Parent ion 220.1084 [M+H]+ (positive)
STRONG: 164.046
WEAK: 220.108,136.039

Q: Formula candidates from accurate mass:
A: C11H13N3O2 (+1.6 ppm), C8H14FN3O3 (-3.6 ppm)
Q: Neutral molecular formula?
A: C11H13N3O2
Q: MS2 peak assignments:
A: 164.046 C7H6N3O2+
Q: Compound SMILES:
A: CCC(C)n1ncc2cc(C(=O)O)cnc21
Q: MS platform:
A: Orbitrap ID-X
Q: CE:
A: NCE 30
